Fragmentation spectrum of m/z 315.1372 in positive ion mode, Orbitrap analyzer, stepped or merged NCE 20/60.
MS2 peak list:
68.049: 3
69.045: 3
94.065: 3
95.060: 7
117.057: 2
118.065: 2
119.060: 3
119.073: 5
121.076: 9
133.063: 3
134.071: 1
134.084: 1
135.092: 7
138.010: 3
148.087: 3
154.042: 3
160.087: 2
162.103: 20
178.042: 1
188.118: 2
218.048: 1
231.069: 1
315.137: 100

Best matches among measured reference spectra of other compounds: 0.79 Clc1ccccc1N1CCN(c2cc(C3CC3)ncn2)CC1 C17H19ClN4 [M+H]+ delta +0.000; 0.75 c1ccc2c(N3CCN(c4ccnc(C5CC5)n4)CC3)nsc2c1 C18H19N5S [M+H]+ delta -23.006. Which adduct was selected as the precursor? [M+H]+. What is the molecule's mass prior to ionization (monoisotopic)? 314.1298. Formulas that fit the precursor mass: C17H19ClN4 (+0.3 ppm), C14H22N2O4S (-0.3 ppm), C13H24ClFO5 (+0.9 ppm), C7H17ClF2N10 (+1.6 ppm), C22H18O2 (-2.4 ppm); 22 CHNOPSFCl formulas within 5 ppm. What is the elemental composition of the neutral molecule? C17H19ClN4. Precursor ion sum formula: C17H20ClN4+. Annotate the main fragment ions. 162.103 C9H12N3+; 154.042 C8H9ClN+; 121.076 C7H9N2+; 119.073 C8H9N+; 119.060 C7H7N2+. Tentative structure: Clc1ccc(N2CCN(c3ccnc(C4CC4)n3)CC2)cc1.
